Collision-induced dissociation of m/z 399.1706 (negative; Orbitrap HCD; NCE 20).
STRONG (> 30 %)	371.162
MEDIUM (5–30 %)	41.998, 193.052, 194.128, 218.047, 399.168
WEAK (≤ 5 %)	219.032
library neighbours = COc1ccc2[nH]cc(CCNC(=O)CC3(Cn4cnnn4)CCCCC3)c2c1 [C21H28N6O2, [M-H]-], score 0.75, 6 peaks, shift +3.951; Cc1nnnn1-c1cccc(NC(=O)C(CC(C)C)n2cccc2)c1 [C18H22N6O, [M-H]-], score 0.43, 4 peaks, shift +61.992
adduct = [M-H]-
candidate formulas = C20H25ClN6O (+0.1 ppm), C12H26ClF5N6O (+0.5 ppm), C12H27Cl2FN10 (-0.6 ppm), C18H21FN8O2 (+1.8 ppm); 55 CHNOPSFCl formulas within 5 ppm
formula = C20H25ClN6O
fragments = 41.998 CNO-
class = Indoles
smiles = O=C(CC1(Cn2cnnn2)CCCCC1)NCCc1c[nH]c2ccc(Cl)cc12
